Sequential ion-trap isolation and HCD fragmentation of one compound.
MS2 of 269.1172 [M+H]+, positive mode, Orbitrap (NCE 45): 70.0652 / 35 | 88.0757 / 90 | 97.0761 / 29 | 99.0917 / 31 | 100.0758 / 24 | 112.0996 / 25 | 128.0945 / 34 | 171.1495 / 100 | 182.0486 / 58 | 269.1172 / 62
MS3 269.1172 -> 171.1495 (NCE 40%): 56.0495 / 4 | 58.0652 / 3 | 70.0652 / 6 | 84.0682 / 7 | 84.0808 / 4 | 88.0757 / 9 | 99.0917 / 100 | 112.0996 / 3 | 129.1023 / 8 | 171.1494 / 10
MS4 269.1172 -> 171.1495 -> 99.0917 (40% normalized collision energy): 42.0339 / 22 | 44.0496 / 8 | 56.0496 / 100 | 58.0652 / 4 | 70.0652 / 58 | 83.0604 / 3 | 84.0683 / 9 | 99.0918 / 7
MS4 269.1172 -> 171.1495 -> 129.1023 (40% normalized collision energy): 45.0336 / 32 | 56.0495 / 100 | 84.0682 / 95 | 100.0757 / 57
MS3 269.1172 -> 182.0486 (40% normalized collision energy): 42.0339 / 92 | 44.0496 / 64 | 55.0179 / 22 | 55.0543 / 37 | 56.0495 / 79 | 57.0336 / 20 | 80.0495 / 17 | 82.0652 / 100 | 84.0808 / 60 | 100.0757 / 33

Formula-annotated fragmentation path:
C9H21N2O5S+ -(H2O4S)-> C9H19N2O+ -(C4H8O)-> C5H11N2+
C9H21N2O5S+ -(H2O4S)-> C9H19N2O+ -(C3H6)-> C6H13N2O+
C9H21N2O5S+ -(C4H9NO)-> C5H12NO4S+
- What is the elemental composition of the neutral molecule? C9H20N2O5S
- Structure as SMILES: O=S(=O)(O)CC(O)CN1CCN(CCO)CC1
- Best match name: HEPPSO
